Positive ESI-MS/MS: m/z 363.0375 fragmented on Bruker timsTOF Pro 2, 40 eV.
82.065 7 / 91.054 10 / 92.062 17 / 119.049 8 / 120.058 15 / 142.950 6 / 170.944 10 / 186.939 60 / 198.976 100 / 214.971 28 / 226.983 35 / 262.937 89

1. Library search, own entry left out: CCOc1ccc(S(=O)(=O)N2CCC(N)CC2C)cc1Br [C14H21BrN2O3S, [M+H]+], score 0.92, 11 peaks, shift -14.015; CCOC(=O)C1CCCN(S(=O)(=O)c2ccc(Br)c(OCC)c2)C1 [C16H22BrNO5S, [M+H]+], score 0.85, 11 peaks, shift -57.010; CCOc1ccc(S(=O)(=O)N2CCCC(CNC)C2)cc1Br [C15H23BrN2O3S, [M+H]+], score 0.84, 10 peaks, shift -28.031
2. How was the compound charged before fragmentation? [M+H]+
3. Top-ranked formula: C13H19BrN2O3S
4. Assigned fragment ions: 262.937 C8H8BrO3S+; 198.976 C8H8BrO+; 92.062 C7H8+
5. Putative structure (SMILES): CCOc1ccc(S(=O)(=O)N2CCC(N)CC2)cc1Br
